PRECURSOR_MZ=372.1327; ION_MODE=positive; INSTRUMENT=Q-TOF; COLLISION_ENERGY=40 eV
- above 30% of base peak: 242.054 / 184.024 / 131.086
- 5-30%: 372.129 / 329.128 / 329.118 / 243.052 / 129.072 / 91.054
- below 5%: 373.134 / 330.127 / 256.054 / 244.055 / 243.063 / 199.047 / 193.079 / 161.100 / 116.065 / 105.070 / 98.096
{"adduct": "[M+Na]+", "neutral_mass": "349.1426", "precursor_ion": "C20H19N3NaO3+", "fragments": "242.054 C10H9N3NaO3+; 184.024 C8H5N2NaO2+; 131.086 C10H11+; 129.072 C10H9+; 91.054 C7H7+", "formula": "C20H19N3O3", "smiles": "O=C(COc1ccccc1-c1nnco1)NC(c1ccccc1)C1CC1"}
